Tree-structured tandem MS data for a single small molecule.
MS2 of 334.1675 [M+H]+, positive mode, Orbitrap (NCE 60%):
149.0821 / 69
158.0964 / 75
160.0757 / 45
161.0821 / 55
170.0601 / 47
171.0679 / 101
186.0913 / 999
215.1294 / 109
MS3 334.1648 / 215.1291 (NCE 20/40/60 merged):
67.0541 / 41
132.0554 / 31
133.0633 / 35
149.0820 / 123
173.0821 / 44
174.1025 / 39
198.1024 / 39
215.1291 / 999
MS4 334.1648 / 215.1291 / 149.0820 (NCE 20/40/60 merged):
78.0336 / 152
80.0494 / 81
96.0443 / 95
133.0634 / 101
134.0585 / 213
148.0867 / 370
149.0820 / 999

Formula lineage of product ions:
C19H20N5O+, minus C7H5NO gives C12H15N4+, minus C5H6 gives C7H9N4+
Which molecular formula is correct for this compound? C19H19N5O. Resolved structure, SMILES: Cn1c(N2CCCC(c3nc4ccccc4o3)C2)nc2cccnc21.
